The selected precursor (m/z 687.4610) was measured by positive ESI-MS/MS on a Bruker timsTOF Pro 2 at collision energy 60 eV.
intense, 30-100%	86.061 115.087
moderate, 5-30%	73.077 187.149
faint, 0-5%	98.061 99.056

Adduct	[2M+H]+
Neutral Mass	343.2260
Formula	C20H29N3O2
Precursor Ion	C40H59N6O4+
Smiles	C(CNC(=O)N1CCNC(=O)CC1)c1ccc(C2CCCCC2)cc1
